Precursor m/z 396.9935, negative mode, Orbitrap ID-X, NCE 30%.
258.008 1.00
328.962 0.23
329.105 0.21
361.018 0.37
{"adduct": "[M-H]-", "neutral_mass": "398.0007", "formula": "C15H12Cl2N4O3S", "precursor_ion": "C15H11Cl2N4O3S-", "smiles": "COCc1nnc(NC(=O)c2c(-c3c(Cl)cccc3Cl)noc2C)s1"}
